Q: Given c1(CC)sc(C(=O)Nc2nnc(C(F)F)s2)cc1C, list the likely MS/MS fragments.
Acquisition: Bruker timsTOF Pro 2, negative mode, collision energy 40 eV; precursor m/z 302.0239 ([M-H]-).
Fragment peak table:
193.0438/100;125.0428/17;178.0206/15.
